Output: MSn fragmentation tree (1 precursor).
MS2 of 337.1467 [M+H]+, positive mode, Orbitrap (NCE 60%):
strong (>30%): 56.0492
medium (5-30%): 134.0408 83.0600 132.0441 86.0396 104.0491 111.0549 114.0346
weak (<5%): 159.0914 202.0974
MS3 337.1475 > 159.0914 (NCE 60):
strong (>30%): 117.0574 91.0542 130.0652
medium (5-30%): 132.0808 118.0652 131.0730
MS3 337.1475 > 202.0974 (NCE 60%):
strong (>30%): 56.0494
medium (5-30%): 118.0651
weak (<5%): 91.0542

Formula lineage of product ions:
C16H19F2N4O2+ -(C6H8F2N2O2)-> C10H11N2+
C16H19F2N4O2+ -(C5H7F2NO)-> C11H12N3O+
- State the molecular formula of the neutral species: C16H18F2N4O2
- Deduced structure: Cc1c(NC(=O)N2CCC(F)(F)C2)c(=O)n(-c2ccccc2)n1C
